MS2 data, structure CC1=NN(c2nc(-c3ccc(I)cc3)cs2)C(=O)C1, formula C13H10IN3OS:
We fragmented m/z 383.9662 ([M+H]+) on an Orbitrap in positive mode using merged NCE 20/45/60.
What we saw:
mz,intensity
42.0338,19
84.0443,80
134.0185,25
161.0295,31
174.0248,66
188.0404,10
229.0670,11
383.9662,100
